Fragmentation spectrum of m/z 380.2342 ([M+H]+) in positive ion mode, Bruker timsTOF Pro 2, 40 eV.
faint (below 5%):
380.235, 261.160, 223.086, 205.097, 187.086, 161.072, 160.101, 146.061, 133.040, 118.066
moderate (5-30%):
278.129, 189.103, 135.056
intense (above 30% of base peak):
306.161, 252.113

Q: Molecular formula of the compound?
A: C23H29N3O2
Q: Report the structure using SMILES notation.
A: CC(C)COC1CCN(c2ccc(C(=O)N3CCc4ccccc43)cn2)CC1
Q: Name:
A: 1-{6-[4-(2-methylpropoxy)piperidin-1-yl]pyridine-3-carbonyl}-2,3-dihydro-1H-indole
